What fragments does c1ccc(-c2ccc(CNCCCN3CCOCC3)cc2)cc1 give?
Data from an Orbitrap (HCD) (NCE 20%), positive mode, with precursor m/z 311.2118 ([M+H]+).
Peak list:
# ProductMz	rel. int.	assignment
311.2116	0.67	C20H27N2O+
224.1433	0.08	C16H18N+
167.0853	1.00	C13H11+
128.1068	0.29	C7H14NO+
100.0755	0.03	C5H10NO+
